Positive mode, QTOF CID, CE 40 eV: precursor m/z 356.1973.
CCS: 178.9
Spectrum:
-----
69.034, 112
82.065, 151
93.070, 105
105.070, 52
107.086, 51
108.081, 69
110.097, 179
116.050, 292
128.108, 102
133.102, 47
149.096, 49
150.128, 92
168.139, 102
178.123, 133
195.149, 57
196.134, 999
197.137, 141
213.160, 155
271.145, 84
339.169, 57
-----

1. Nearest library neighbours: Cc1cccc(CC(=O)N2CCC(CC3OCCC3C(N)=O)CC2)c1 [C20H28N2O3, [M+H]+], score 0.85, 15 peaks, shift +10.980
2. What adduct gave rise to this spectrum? [M+H]+
3. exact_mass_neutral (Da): 355.1896
4. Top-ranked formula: C20H25N3O3
5. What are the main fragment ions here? 213.160 C11H21N2O2+; 196.134 C11H18NO2+; 178.123 C11H16NO+; 116.050 C8H6N+; 110.097 C7H12N+; 93.070 C7H9+; 82.065 C5H8N+; 69.034 C4H5O+
6. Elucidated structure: N#Cc1cccc(CC(=O)N2CCC(CC3OCCC3C(N)=O)CC2)c1
